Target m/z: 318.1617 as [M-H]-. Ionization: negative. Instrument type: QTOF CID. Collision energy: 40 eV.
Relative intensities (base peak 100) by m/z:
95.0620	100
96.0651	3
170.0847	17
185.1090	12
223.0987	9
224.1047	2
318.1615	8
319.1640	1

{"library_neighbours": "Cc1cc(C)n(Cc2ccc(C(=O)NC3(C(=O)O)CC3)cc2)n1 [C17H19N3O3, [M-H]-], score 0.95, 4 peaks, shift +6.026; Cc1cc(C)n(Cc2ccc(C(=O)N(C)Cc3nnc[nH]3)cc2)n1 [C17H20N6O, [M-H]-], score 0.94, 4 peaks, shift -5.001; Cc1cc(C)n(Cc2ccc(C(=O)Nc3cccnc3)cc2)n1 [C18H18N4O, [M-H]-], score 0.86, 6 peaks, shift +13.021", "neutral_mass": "319.1685", "candidate_formulas": "C20H21N3O (+1.6 ppm), C9H24ClF2N7O (-2.9 ppm), C15H21F4N3 (+5.7 ppm); 23 CHNOPSFCl formulas within 10 ppm", "formula": "C20H21N3O", "precursor_ion": "C20H20N3O-", "fragments": "223.0987 C15H13NO-, 185.1090 C12H13N2-, 170.0847 C11H10N2-, 95.0620 C5H7N2-", "rdbe": "12", "smiles": "c1(C(=O)Nc2cccc(C)c2)ccc(Cn2nc(C)cc2C)cc1"}
